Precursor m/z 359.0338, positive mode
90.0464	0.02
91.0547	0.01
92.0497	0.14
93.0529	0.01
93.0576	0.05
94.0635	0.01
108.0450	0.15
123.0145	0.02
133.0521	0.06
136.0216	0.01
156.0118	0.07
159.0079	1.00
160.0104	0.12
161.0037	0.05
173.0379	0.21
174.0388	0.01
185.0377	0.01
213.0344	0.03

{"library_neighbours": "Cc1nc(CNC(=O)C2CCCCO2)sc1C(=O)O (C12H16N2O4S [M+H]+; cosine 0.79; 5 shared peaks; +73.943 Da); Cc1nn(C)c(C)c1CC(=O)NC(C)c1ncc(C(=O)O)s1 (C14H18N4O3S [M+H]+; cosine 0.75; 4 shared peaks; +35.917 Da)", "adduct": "[M+H]+", "formula": "C14H12F2N2O3S2", "precursor_ion": "C14H13F2N2O3S2+", "fragments": "173.0379 C6H9N2O2S+; 156.0118 C6H6NO2S+; 92.0497 C6H6N+", "smiles": "NS(=O)(=O)c1ccc(NC(=O)CSc2ccc(F)cc2F)cc1", "instrument": "Bruker timsTOF Pro 2", "collision_energy": "40 eV", "ccs": "183.6"}
